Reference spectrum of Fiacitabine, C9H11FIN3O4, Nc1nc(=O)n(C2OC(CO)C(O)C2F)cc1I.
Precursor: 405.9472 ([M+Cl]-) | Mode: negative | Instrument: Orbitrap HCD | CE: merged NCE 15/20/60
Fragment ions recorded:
41.9982 Th / 6
61.9879 Th / 14
94.9803 Th / 7
126.9045 Th / 48
326.9640 Th / 6
349.9606 Th / 8
369.9689 Th / 41
405.9454 Th / 100
